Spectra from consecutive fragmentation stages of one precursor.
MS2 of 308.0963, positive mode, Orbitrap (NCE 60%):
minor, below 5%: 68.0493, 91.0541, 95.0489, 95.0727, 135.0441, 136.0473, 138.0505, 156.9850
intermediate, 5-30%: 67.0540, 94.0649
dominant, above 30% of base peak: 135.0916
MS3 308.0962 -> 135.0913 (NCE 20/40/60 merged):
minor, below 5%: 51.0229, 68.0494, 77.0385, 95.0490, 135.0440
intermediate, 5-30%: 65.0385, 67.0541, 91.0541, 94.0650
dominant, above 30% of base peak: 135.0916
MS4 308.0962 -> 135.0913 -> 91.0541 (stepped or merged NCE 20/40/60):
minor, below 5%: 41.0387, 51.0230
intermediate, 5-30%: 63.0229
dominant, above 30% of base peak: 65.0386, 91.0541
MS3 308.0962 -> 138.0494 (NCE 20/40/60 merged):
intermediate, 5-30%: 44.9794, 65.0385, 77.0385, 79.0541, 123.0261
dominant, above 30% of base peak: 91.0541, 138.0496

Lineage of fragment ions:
C15H16ClFN3O+ -(C7H5ClFNO)-> C8H11N2+ -(CH4N2)-> C7H7+
{"adduct": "[M+H]+", "formula": "C15H15ClFN3O", "smiles": "Cn1nc(CNC(=O)c2c(F)cccc2Cl)cc1C1CC1"}
